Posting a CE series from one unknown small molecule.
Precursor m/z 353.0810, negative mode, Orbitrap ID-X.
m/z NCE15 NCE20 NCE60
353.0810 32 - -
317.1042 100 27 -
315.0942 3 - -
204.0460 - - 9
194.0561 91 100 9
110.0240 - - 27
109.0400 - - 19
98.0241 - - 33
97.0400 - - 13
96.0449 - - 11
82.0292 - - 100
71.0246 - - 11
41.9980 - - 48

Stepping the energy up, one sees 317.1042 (C15H14FN4O3-) lose its lead to 82.0292 (C4H4NO-).
ADDUCT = [M+Cl]-
FORMULA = C15H15FN4O3
SMILES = c1cc(F)ccc1N1CC(C(=O)NCc2nc(C)no2)CC1=O
